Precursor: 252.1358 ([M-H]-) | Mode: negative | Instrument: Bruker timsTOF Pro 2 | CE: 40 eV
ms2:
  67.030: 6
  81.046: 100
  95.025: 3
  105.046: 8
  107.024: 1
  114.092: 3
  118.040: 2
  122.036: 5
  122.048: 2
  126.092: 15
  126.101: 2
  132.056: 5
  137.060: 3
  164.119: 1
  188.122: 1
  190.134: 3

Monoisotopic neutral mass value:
253.1426
Which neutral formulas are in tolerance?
C12H19N3O3 (+1.7 ppm), C9H20FN3O4 (-2.8 ppm), C7H20ClN7O (+5.1 ppm), C10H16FN7 (-8.1 ppm), C12H19F4N (-9.0 ppm); 9 CHNOPSFCl formulas within 10 ppm
What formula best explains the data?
C12H19N3O3
State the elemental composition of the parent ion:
C12H18N3O3-
Annotate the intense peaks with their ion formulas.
132.056 C7H6N3-, 126.092 C7H12NO-, 122.036 C5H4N3O-, 81.046 C4H5N2-, 67.030 C3H3N2-
Structure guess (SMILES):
Cn1cncc1C(=O)N(CC(=O)O)CC(C)(C)C
